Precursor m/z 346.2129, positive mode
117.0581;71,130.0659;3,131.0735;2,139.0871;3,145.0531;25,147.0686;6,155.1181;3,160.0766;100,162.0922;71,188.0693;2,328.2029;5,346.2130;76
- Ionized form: [M+H]+
- Which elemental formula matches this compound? C19H27N3O3
- Write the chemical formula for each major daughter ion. 162.0922 C10H12NO+, 160.0766 C10H10NO+, 117.0581 C8H7N+
- Propose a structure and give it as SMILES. CCC(O)CN1CCN(C(=O)Cn2ccc3cc(OC)ccc32)CC1
- MS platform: Bruker timsTOF Pro 2
- Energy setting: stepped 20/40/60 eV
- CCS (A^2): 178.4
